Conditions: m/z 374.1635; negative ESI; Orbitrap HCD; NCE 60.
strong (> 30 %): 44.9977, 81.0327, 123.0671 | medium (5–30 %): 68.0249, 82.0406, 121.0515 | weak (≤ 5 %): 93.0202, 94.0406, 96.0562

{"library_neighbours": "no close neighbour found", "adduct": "[M+HCOO]-", "formula": "C17H20FN5O", "rdbe": "10", "groups": "urea; benzene ring; aryl fluoride", "name": "N-({1-[(4-fluorophenyl)methyl]cyclopropyl}methyl)-5H,6H,7H,8H-[1,2,4]triazolo[1,5-a]pyrazine-7-carboxamide", "smiles": "O=C(NCC1(Cc2ccc(F)cc2)CC1)N1CCn2ncnc2C1"}
